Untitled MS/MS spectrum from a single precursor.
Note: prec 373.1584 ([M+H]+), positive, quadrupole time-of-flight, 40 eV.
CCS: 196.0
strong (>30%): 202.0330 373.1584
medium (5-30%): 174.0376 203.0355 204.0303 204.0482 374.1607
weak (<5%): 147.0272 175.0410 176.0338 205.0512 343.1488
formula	C20H24N2O3S
rdbe	10
groups	amide; pyridine; thiophene
smiles	Cc1nc(-c2ccsc2)ccc1C(=O)N1CCOC2(CCOCC2)CC1
name	10-[2-methyl-6-(thiophen-3-yl)pyridine-3-carbonyl]-3,7-dioxa-10-azaspiro[5.6]dodecane
